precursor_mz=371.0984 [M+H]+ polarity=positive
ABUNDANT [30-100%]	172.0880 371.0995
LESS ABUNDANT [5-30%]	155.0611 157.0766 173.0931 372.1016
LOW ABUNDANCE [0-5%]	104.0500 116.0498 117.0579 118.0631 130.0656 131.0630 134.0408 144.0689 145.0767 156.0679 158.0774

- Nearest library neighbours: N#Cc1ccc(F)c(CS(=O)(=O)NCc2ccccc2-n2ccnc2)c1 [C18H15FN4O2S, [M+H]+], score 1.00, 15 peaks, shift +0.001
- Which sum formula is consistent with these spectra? C18H15FN4O2S
- Structure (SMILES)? N#Cc1ccc(CS(=O)(=O)NCc2ccccc2-n2ccnc2)c(F)c1
- Instrument: Bruker timsTOF Pro 2
- Which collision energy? 20/40/60 eV combined
- CCS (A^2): 184.7
